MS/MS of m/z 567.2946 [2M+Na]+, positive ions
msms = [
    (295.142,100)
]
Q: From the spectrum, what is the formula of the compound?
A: C16H20N2O2
Q: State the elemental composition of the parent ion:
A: C32H40N4NaO4+
Q: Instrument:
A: Bruker timsTOF Pro 2
Q: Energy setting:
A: 20 eV
Q: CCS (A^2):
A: 240.0
